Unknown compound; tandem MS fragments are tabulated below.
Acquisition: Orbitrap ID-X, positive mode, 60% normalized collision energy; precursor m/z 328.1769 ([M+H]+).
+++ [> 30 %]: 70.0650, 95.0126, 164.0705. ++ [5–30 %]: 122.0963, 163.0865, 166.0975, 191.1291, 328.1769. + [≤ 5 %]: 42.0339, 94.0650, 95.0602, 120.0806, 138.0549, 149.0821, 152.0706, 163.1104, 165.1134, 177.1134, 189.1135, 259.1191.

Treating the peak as [M+H]+ leaves a neutral of 328.1769 - 1.0073 = 327.1696 Da.
Considering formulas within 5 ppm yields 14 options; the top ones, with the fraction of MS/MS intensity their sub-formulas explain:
C17H21N5O2 +0.3 ppm, 100%
C12H22ClN9 +2.9 ppm, 73%
C14H22FN5O3 -3.2 ppm, 99%
C16H25NO6 +4.4 ppm, 81%
C15H26N3O3P -4.8 ppm, 89%
Parsimony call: C17H21N5O2 (+0.3 ppm, RDBE 10) beats C14H22FN5O3, which covers the fragments equally but needs more heteroatom kinds.
Key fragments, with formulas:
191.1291 C10H15N4+, loss of C7H7NO2
177.1134 C9H13N4+, loss of C8H9NO2
164.0705 C9H10NO2+, loss of C8H12N4
163.0865 C9H11N2O+, loss of C8H11N3O
122.0963 C8H12N+, loss of C9H10N4O2
95.0126 C5H3O2+, loss of C12H19N5
70.0650 C4H8N+, loss of C13H14N4O2; pyrrolinium (proline/pyrrolidine immonium)
Suggested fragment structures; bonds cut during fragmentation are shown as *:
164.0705 *CCN(CC*)C(=O)c1ccco1
95.0126 *C(=O)c1ccco1
70.0650 *N1CCCC1
Note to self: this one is O=C(c1ccco1)N1CCN(c2cnnc(N3CCCC3)c2)CC1, C17H21N5O2.
